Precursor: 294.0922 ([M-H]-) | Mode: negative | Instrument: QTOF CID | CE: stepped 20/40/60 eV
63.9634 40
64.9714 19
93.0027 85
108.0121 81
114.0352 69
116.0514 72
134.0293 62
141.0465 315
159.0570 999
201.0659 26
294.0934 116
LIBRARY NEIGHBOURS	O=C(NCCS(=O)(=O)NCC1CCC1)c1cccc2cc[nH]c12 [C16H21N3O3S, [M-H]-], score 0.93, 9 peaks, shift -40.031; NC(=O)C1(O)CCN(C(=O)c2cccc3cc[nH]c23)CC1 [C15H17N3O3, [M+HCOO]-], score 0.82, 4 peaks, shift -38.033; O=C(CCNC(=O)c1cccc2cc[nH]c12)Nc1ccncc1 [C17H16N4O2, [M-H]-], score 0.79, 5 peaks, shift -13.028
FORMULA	C13H17N3O3S
SMILES	O=C(NCCS(=O)(=O)NCC)c1cccc2cc[nH]c12
